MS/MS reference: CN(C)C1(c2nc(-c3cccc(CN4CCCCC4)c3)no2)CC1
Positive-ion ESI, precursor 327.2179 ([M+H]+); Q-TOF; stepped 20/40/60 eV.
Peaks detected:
Abundant [30-100%]: m/z 327.2186
Less abundant [5-30%]: m/z 70.0656 / 84.0813 / 89.0390 / 111.0556 / 116.0501 / 201.1391 / 269.1398
Low abundance [0-5%]: m/z 126.0789 / 184.0510 / 299.1868
Ion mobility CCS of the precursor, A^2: 192.7
